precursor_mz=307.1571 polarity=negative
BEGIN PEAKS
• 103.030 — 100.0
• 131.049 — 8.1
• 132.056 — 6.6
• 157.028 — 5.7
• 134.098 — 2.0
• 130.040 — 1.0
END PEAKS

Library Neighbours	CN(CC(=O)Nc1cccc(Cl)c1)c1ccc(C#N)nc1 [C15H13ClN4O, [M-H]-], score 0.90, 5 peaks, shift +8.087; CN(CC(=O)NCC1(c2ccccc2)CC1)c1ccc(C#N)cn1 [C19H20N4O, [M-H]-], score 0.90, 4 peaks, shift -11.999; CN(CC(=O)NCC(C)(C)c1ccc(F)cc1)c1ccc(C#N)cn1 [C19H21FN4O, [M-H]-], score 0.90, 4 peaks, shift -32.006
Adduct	[M-H]-
Candidate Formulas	C18H20N4O (+2.2 ppm), C12H22F2N4O3 (-5.3 ppm), C14H26ClFN2O2 (-7.5 ppm); 25 CHNOPSFCl formulas within 10 ppm
Formula	C18H20N4O
Fragments	157.028 C8H3N3O-; 132.056 C7H6N3-; 131.049 C9H7O-; 103.030 C6H3N2-
Groups	amide; nitrile; benzene ring; pyridine
Smiles	Cc1cc(C)c(NC(=O)CN(C)c2ccc(C#N)nc2)c(C)c1
Instrument	Bruker timsTOF Pro 2
Collision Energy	40 eV
Ccs	190.3
